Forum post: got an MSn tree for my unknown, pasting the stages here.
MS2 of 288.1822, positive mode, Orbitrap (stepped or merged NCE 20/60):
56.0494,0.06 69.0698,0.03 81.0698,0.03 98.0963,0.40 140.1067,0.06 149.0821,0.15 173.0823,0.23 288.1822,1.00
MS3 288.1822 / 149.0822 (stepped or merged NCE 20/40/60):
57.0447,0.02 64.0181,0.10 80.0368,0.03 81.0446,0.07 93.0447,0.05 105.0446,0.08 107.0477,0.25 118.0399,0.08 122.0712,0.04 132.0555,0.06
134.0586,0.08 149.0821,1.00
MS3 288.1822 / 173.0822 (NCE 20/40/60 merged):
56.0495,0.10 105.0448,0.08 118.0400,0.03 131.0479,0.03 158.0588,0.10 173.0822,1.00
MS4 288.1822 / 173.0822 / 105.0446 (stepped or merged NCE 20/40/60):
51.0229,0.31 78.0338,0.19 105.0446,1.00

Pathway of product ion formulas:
C15H22N5O+, minus C8H13NO gives C7H9N4+
C15H22N5O+, minus C6H13NO gives C9H9N4+
Q: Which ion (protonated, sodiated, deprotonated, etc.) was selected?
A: [M+H]+
Q: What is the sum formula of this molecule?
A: C15H21N5O
Q: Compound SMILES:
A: CC(=O)N1CCC(C)C(N(C)c2ncnc3[nH]ccc23)C1
